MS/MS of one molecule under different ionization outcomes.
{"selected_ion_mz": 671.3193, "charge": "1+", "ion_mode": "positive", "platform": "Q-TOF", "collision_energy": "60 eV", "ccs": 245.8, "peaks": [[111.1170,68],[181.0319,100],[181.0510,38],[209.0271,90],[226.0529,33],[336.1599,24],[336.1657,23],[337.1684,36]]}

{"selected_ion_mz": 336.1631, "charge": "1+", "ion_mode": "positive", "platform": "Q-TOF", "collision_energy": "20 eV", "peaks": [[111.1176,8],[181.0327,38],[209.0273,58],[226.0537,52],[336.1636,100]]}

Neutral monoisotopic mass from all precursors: 335.1560 from 671.3193 as [2M+H]+, 335.1558 from 336.1631 as [M+H]+.
- Composition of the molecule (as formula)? C18H25NO3S
- Major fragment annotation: from the [M+H]+ precursor, 226.0537 C10H12NO3S+, 209.0273 C10H9O3S+, 181.0327 C9H9O2S+, 111.1176 C8H15+
- Resolved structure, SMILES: CC1CCCC(C)C1NC(=O)C1CCS(=O)(=O)c2ccccc21
